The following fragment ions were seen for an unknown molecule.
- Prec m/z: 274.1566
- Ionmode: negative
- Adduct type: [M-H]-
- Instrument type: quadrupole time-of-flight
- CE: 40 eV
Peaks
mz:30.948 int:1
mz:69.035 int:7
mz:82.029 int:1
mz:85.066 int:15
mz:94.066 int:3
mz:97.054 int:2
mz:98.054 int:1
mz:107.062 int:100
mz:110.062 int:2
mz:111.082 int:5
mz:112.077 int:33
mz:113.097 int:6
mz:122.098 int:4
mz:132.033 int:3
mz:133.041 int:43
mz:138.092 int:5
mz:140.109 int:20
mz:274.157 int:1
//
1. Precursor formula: C15H20N3O2-
2. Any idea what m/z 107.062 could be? C6H7N2-
3. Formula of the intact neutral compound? C15H21N3O2
4. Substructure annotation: urea, pyridine, morpholine
5. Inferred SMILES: Cc1cnccc1NC(=O)N1CC(C)OC2(CCC2)C1
6. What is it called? 6-methyl-N-(3-methylpyridin-4-yl)-5-oxa-8-azaspiro[3.5]nonane-8-carboxamide
